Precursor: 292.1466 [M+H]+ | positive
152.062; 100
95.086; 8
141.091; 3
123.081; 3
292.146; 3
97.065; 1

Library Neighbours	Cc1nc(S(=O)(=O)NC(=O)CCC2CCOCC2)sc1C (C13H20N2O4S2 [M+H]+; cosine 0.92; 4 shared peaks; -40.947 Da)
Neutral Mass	291.1383
Formula	C15H18FN3O2
Groups	amide, benzene ring, pyrazole, aryl fluoride
Smiles	O=C(CCC1CCOCC1)Nc1n[nH]c2cc(F)ccc12
Instrument	Bruker timsTOF Pro 2
Collision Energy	20 eV
Ccs	170.4
